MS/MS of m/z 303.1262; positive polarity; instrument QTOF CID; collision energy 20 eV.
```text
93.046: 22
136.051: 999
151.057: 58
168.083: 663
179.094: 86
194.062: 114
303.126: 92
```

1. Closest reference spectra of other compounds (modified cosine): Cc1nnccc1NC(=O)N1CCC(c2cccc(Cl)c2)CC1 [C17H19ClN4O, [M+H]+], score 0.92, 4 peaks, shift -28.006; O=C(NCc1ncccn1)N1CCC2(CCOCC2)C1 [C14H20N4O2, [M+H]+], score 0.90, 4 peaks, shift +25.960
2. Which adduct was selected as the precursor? [M+H]+
3. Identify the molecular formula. C15H15FN4O2
4. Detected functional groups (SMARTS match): urea, benzene ring, pyrimidine, aryl fluoride
5. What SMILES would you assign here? O=C(NCc1ncccn1)N1CCOc2cc(F)ccc2C1
